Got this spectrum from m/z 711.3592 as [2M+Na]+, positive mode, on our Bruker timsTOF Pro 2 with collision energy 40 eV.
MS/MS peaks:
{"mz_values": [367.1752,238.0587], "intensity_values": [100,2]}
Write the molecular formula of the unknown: C18H24N4O3. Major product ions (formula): 367.1752 C18H24N4NaO3+. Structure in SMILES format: CCC1(C)CN(C(=O)NCCc2nnc(-c3ccccc3)o2)CCO1.
